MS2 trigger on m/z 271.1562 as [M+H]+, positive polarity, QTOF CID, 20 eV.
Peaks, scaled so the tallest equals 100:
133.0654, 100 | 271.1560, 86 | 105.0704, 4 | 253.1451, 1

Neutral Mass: 270.1481
Formula: C15H18N4O
Rdbe: 9
Groups: amide, benzene ring
Smiles: Cc1ccc(C(=O)Nc2nnc3n2CCCC3)c(C)c1
